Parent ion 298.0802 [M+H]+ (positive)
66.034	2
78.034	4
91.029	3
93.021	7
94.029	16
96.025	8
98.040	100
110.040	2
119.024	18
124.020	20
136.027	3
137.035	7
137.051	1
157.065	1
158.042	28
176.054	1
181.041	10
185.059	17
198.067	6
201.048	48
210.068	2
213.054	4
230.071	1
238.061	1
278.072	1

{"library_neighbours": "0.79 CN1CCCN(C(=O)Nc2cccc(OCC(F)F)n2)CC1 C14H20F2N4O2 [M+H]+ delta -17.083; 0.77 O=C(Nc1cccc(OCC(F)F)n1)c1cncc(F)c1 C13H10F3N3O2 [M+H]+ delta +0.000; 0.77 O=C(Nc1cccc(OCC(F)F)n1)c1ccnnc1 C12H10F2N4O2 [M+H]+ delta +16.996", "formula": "C13H10F3N3O2", "fragments": "201.048 C8H7F2N2O2+; 158.042 C7H6F2NO+; 124.020 C6H3FNO+; 119.024 C6H3N2O+; 98.040 C5H5FN+", "groups": "amide; pyridine; aryl fluoride", "smiles": "O=C(Nc1cccc(OCC(F)F)n1)c1ccncc1F", "instrument": "Bruker timsTOF Pro 2", "collision_energy": "40 eV", "ccs": "156.0"}
